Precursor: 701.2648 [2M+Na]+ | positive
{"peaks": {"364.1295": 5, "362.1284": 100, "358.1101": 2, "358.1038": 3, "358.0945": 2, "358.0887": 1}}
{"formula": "C19H18FN3O2", "precursor_ion": "C38H36F2N6NaO4+", "instrument": "Bruker timsTOF Pro 2", "collision_energy": "stepped 20/40/60 eV", "ccs": "252.4"}
